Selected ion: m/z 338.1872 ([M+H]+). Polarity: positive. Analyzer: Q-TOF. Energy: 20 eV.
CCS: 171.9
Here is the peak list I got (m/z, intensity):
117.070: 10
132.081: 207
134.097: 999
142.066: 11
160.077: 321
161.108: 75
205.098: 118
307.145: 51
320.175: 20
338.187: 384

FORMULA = C20H23N3O2
SMILES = CNC(=O)c1cccc(CCNC(=O)N2CCc3ccccc3C2)c1
NAME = N-{2-[3-(methylcarbamoyl)phenyl]ethyl}-1,2,3,4-tetrahydroisoquinoline-2-carboxamide
